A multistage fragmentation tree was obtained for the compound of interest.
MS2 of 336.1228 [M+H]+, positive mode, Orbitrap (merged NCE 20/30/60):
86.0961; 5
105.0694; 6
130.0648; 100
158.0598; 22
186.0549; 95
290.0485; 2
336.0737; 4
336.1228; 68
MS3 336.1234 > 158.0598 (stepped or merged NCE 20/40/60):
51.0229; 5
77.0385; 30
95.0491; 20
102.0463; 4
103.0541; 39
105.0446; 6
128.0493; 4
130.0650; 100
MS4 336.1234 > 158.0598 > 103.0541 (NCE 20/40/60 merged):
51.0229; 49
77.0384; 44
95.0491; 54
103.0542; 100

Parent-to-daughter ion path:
C20H18NO4+ -(C10H10O3)-> C10H8NO+ -(C2HNO)-> C8H7+
FORMULA: C20H17NO4
SMILES: Cc1ccc(C(=O)COC(=O)c2cc(=O)[nH]c3ccc(C)cc23)cc1
